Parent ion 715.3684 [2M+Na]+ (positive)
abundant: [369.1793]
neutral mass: 346.1893
formula: C19H26N2O4
fragments: 369.1793 C19H26N2NaO4+
instrument: Bruker timsTOF Pro 2
collision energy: 60 eV
ccs: 276.5
